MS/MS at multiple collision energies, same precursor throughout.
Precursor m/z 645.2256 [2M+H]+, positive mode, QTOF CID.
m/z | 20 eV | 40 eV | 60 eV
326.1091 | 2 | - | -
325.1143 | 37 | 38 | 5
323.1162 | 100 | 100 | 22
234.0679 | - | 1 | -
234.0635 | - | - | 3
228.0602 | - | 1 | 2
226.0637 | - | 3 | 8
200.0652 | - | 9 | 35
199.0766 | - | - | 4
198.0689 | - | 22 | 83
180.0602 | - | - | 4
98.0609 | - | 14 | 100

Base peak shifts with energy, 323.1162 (C16H20ClN2O3+) first, then 98.0609 (C5H8NO+) at the top of the ramp.
formula	C16H19ClN2O3
smiles	O=C1CCCC(C(=O)N2CCOC(c3cccc(Cl)c3)C2)N1
name	(6R)-6-[2-(3-chlorophenyl)morpholine-4-carbonyl]piperidin-2-one
